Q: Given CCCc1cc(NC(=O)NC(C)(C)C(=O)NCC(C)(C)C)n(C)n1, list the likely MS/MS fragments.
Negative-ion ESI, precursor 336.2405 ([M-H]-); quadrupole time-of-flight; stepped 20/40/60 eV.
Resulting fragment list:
```
123.081  25
136.088  3
138.104  49
154.124  6
171.151  81
182.106  7
197.130  100
336.242  8
```
